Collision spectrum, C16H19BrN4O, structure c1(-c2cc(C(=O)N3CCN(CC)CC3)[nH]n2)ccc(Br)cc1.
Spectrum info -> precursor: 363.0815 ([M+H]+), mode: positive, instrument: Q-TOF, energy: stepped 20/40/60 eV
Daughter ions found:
363.0817, 100
248.9665, 84
320.0396, 59
193.9605, 33
249.9773, 31
114.0467, 25
247.9825, 23
292.0082, 20
115.1233, 13
169.0638, 12
318.0241, 10
Ion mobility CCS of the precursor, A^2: 187.9
